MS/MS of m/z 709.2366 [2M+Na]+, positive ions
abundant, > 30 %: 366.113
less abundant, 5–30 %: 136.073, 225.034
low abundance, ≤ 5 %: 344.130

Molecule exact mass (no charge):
343.1231
Which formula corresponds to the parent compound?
C16H19F2NO5
Annotate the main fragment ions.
136.073 C6H11NNaO+
SMILES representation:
CC(Oc1ccc(F)c(F)c1)C(=O)N(CC(=O)O)C1CCOCC1
Instrument:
Bruker timsTOF Pro 2
Which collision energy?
40 eV
CCS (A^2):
247.7
